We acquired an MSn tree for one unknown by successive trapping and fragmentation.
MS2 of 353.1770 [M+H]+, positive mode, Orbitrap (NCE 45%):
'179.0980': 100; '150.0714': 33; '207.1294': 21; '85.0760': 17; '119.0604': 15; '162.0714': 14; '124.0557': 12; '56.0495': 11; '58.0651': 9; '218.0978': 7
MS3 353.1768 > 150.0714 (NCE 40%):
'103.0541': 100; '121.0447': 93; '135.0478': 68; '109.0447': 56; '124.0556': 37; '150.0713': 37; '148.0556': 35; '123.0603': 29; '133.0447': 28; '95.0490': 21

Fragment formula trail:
C20H22FN4O+ -(C11H13N3O)-> C9H9FN+
Question: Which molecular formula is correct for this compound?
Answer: C20H21FN4O
Question: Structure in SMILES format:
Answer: C1C(c2cccc(F)c2)NCCN1C(=O)C(C)n1cnc2ccccc21
